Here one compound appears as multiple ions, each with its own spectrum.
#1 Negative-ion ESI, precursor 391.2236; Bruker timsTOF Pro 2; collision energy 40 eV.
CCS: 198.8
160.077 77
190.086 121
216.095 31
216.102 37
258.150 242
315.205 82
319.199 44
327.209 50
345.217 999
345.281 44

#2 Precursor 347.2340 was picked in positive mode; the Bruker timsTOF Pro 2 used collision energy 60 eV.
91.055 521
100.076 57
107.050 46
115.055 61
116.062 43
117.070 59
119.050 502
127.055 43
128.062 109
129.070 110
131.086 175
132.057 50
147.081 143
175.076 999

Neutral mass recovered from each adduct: 346.2254 from 391.2236 as [M+HCOO]-; 346.2267 from 347.2340 as [M+H]+.
Which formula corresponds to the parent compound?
C20H30N2O3
Key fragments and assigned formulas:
from the [M+HCOO]- precursor, 345.217 C20H29N2O3-, 315.205 C19H27N2O2-, 258.150 C16H20NO2-, 190.086 C11H12NO2-, 160.077 C10H10NO-
What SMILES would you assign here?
CC(C)C(CNC(=O)c1cccc(C2CCOC2)c1)N1CCOCC1
